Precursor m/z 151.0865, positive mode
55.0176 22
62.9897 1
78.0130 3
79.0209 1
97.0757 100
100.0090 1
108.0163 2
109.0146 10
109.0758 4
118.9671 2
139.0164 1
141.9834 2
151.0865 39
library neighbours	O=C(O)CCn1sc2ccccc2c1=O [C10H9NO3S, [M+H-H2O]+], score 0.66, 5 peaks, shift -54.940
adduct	[M+H-H2O]+
formula	C8H12N2O2
fragments	109.0758 C6H9N2+, 97.0757 C5H9N2+, 55.0176 C3H3O+
groups	carboxylic acid; pyrazole
smiles	Cc1cc(C)n(CCC(=O)O)n1
instrument	Orbitrap ID-X
collision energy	NCE 20%
